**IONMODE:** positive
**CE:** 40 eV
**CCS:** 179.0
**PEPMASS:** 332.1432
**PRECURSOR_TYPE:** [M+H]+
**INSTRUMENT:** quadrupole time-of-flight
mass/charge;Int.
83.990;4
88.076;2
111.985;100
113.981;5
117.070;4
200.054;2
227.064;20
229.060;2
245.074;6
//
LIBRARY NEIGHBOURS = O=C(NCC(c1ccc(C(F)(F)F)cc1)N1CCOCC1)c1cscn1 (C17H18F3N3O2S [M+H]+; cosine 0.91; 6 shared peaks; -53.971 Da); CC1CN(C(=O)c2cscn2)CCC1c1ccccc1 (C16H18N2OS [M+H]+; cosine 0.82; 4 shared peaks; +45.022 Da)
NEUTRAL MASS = 331.1354
FORMULA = C17H21N3O2S
PRECURSOR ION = C17H22N3O2S+
FRAGMENTS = 245.074 C13H13N2OS+, 227.064 C13H11N2S+, 111.985 C4H2NOS+
RDBE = 9
SMILES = Cc1cccc(C(CNC(=O)c2cscn2)N2CCOCC2)c1
